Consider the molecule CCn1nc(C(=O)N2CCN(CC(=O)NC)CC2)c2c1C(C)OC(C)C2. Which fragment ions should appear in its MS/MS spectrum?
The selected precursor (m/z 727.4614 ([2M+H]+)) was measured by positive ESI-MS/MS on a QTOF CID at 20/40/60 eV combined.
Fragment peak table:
[
(364.2357,999) C18H30N5O3+
(207.1144,282) C11H15N2O2+
(250.1564,26) C13H20N3O2+
]
CCS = 277.1
